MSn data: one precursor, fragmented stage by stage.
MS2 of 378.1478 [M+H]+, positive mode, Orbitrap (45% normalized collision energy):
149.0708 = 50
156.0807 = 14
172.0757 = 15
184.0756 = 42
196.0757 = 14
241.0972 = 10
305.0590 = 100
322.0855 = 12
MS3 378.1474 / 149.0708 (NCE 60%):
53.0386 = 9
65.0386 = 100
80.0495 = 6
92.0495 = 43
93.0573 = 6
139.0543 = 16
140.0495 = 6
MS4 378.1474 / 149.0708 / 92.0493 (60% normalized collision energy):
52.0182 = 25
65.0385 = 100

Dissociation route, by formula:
C18H24N3O4S+, minus C10H15NO3S gives C8H9N2O+, minus C2H3NO gives C6H6N+
Formula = C18H23N3O4S
Smiles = CCC(C)NS(=O)(=O)c1ccc(OCC(=O)NCc2ccncc2)cc1
